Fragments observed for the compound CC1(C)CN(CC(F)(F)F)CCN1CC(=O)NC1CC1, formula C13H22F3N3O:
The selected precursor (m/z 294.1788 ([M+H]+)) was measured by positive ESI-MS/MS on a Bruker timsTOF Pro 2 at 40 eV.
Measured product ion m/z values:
# Product m/z,Rel. Int.,label
72.046,16,C3H6NO+
84.082,45,C5H10N+
110.022,18,C3H3F3N+
112.038,14,C3H5F3N+
113.072,28,C5H9N2O+
126.053,39,C4H7F3N+
141.103,27,C7H13N2O+
152.069,18,C6H9F3N+
153.065,24,C5H8F3N2+
166.081,20,
180.100,98,C8H13F3N+
209.127,100,C9H16F3N2+
